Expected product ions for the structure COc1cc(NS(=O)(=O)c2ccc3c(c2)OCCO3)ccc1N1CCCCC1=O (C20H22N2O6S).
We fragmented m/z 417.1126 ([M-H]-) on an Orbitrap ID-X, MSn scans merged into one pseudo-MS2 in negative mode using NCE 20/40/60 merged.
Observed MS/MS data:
Large [over 30%]: 95.014, 319.040, 325.119, 331.040, 417.112
Medium [5 to 30%]: 68.998, 121.030, 183.056, 200.035, 211.051, 212.035, 227.046, 239.046, 283.085, 297.125, 310.096
